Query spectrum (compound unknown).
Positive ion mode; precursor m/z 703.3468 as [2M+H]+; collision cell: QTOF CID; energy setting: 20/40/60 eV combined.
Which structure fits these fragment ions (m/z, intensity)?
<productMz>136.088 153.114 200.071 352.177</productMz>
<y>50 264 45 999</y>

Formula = C19H21N5O2
Smiles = c1ccccc1-c1nc(CC(=O)NCc2nnc3n2CCCC3)c(C)o1
Name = 2-(5-methyl-2-phenyl-1,3-oxazol-4-yl)-N-({5H,6H,7H,8H-[1,2,4]triazolo[4,3-a]pyridin-3-yl}methyl)acetamide
